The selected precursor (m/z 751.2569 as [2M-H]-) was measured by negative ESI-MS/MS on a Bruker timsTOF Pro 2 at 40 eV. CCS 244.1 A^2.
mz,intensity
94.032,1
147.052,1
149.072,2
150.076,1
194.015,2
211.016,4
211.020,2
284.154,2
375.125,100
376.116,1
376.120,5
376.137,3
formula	C16H20N6O3S
precursor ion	C32H39N12O6S2-
smiles	CCc1noc2ncc(S(=O)(=O)N3CCN(C)C(c4ncc[nH]4)C3)cc12
name	4-({3-ethyl-[1,2]oxazolo[5,4-b]pyridin-5-yl}sulfonyl)-2-(1H-imidazol-2-yl)-1-methylpiperazine
